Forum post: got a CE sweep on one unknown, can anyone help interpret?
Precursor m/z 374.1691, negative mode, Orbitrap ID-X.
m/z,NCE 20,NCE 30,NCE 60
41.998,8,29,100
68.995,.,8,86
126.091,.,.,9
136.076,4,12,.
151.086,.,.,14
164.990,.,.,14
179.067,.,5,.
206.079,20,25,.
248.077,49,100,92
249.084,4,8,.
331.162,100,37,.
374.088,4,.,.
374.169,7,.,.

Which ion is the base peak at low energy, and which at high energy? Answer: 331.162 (C16H22F3N2O2-) and 41.998 (CNO-), respectively.
Question: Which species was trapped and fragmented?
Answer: [M-H]-
Question: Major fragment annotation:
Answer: 331.162 C16H22F3N2O2-, 164.990 C4F3N2O2-, 151.086 C8H11N2O-, 68.995 CF3-, 41.998 CNO-
Question: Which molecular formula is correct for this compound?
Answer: C17H24F3N3O3
Question: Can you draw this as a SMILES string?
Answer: O=C(NC1(C(F)(F)F)NC(=O)N(C2CCCCC2)C1=O)C1CCCCC1
